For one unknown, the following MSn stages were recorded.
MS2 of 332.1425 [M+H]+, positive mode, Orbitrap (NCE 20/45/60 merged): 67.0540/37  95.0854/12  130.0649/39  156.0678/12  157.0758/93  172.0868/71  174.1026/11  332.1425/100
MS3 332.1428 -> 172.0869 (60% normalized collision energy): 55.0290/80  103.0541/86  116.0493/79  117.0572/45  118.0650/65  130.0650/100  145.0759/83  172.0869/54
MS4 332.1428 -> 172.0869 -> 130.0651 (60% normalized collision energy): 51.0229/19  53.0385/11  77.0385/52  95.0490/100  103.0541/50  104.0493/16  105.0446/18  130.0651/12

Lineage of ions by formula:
C17H22N3O2S+ -(C7H12O2S)-> C10H10N3+ -(CH2N2)-> C9H8N+
- Formula: C17H21N3O2S
- 2D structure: O=S(=O)(CC1CC2(CC2)C1)NCc1ccccc1-n1ccnc1
